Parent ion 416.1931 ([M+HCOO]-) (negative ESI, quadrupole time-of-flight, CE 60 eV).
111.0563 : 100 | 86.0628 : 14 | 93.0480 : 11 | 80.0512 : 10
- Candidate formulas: C13H26N9O2P (+0.5 ppm), C19H25N5O3 (-2.3 ppm), C12H30N5O6P (+4.1 ppm), C11H26FN7O6 (+5.5 ppm); 50 CHNOPSFCl formulas within 10 ppm
- Elemental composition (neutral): C19H25N5O3
- Precursor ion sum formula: C20H26N5O5-
- Annotated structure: C(CNC(=O)N1CCCC1c1noc(C(C)C)n1)NC(=O)c1ccccc1
